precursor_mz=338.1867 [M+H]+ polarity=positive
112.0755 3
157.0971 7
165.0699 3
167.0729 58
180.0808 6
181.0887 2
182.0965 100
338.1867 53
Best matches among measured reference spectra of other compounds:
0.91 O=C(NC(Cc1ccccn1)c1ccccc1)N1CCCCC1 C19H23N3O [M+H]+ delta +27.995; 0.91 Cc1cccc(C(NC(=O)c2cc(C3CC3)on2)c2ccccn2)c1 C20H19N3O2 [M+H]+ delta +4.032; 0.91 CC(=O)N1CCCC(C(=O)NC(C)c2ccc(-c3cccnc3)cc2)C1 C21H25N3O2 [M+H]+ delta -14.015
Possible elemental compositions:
C11H25FN7O2P (+0.8 ppm), C20H23N3O2 (+1.2 ppm), C10H21F2N9O2 (+2.4 ppm), C10H24FN9OS (-4.2 ppm); 15 CHNOPSFCl formulas within 5 ppm
What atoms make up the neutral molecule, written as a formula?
C20H23N3O2
Q: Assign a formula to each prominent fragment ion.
182.0965 C13H12N+; 180.0808 C13H10N+; 167.0729 C12H9N+; 157.0971 C7H13N2O2+; 112.0755 C6H10NO+
Substructure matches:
amide; lactam; benzene ring; pyridine
Which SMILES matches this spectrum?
C1CC(C)(C(=O)NC(C)c2ccc(-c3cccnc3)cc2)CNC1=O
MS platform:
Orbitrap ID-X
CE:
merged NCE 15/20/30/60
